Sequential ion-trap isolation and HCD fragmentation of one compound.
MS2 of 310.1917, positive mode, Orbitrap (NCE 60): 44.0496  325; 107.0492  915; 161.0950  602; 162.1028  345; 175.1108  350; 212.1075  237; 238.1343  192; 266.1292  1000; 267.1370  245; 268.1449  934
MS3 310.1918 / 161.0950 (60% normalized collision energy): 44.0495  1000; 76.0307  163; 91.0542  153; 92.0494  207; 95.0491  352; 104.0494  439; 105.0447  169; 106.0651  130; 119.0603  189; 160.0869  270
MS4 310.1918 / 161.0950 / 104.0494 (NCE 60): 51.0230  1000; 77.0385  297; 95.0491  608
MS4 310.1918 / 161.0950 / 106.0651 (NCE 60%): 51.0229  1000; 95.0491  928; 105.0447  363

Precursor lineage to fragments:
C19H24N3O+, minus C10H13O gives C9H11N3+, minus C2H5N2 gives C7H6N+
C19H24N3O+, minus C10H13O gives C9H11N3+, minus C2H3N2 gives C7H8N+
Selected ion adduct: [M+H]+
Molecular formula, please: C19H23N3O
What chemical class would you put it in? Diphenylmethanes
Putative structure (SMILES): CC(C)Oc1ccc(Cc2ccc(NC3=NCCN3)cc2)cc1
